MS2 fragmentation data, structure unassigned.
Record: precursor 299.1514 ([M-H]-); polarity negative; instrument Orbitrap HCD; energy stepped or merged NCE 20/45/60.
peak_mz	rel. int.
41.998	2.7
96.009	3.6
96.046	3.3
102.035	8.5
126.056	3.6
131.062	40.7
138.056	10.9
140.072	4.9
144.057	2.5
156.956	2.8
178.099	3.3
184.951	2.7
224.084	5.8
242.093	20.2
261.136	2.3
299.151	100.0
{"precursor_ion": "C16H19N4O2-", "diagnostic_ions": "41.998 = cyanate", "formula": "C16H20N4O2", "rdbe": "9", "smiles": "CCN1CC(C(=O)NCc2nc3ccccc3n2C)CC1=O"}
